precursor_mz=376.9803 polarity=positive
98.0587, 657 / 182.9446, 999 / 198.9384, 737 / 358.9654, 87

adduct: [M+H]+
formula: C12H13BrN2O5S
fragments: 198.9384 C7H4BrO2+; 182.9446 C7H4BrO+; 98.0587 C5H8NO+
name: 3-bromo-4-[(1-methyl-5-oxopyrrolidin-3-yl)sulfamoyl]benzoic acid
smiles: CN1CC(NS(=O)(=O)c2ccc(C(=O)O)cc2Br)CC1=O
instrument: Bruker timsTOF Pro 2
collision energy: 40 eV
ccs: 173.7
